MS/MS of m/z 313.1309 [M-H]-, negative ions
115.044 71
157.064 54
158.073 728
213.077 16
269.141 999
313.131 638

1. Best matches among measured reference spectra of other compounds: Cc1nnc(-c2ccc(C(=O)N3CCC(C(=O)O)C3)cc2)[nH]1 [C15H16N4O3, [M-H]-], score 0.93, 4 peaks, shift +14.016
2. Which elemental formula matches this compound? C16H18N4O3
3. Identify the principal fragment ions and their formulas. 269.141 C15H17N4O-, 158.073 C9H8N3-, 157.064 C11H9O-, 115.044 C8H5N-
4. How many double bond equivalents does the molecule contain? 10
5. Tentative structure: Cc1nnc(-c2ccc(C(=O)N3CCCC(C(=O)O)C3)cc2)[nH]1
6. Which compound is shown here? 1-[4-(5-methyl-4H-1,2,4-triazol-3-yl)benzoyl]piperidine-3-carboxylic acid
7. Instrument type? Bruker timsTOF Pro 2
8. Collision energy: 20/40/60 eV combined
9. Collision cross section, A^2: 178.7
